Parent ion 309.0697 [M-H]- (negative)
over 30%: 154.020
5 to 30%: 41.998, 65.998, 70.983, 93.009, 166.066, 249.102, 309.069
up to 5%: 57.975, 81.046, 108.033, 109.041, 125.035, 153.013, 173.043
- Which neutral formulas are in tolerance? C8H18Cl2F2N4O2 (-1.6 ppm), C17H14N2O2S (-2.0 ppm), C8H13F2N6O3P (+4.8 ppm); 33 CHNOPSFCl formulas within 5 ppm
- Give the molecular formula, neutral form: C17H14N2O2S
- Can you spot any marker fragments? 41.998 = cyanate
- In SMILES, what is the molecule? Cc1cc(=O)nc(SCC(=O)c2cccc3ccccc23)[nH]1
- Instrument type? Orbitrap ID-X, MSn scans merged into one pseudo-MS2
- Energy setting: merged NCE 20/30/40/60
